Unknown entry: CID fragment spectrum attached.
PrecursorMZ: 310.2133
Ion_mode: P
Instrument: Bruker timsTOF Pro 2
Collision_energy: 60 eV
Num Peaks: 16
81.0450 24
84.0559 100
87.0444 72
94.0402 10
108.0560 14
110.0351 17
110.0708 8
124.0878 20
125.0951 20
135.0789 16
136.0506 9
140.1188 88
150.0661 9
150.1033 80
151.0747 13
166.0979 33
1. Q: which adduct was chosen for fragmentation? [M+H]+
2. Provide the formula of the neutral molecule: C16H27N3O3
3. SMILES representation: CC(C)(C)c1cc(NC(=O)C2COCCO2)n(C(C)(C)C)n1
